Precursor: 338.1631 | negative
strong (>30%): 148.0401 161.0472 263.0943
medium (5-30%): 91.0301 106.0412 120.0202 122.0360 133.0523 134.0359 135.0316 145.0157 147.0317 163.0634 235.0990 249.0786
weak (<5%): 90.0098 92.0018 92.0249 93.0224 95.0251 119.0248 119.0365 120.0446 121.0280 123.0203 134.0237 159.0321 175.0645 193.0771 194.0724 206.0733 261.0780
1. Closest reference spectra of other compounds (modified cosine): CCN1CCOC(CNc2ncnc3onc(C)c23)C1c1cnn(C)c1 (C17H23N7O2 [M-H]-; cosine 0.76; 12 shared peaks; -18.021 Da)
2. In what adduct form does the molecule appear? [M-H]-
3. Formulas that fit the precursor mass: C10H23ClFN9O (+1.7 ppm), C18H21N5O2 (+2.5 ppm), C12H23F2N5O4 (-4.2 ppm), C11H26FN7S2 (+8.4 ppm); 33 CHNOPSFCl formulas within 10 ppm
4. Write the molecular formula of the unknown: C18H21N5O2
5. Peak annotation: 263.0943 C15H11N4O-; 161.0472 C7H5N4O-; 147.0317 C6H3N4O-
6. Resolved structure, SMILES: Cc1noc2ncnc(NCC3OCCN(C)C3c3ccccc3)c12
7. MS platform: Bruker timsTOF Pro 2
8. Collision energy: 60 eV
